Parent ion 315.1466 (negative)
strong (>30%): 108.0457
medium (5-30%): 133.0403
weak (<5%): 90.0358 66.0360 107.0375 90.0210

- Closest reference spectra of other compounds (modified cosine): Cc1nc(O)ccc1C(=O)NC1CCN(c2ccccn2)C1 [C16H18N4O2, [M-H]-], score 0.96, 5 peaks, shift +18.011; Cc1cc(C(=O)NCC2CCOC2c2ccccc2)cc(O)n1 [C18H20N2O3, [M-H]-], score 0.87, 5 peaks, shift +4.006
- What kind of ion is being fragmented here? [M-H]-
- Molecular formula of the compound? C16H20N4O3
- Rings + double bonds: 9
- Resolved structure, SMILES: Cc1nc(O)ccc1C(=O)NC1CCOC1c1cn(C)nc1C
- Instrument: Bruker timsTOF Pro 2
- CE: 60 eV
- Collision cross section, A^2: 182.2
